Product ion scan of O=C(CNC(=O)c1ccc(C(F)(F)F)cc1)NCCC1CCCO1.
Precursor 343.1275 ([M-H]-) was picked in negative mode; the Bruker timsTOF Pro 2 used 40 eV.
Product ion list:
30-100% | 145.0271
5-30% | 155.0320 169.0987 184.0385 197.0940 202.0490 228.0276
0-5% | 343.1267
CCS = 177.0
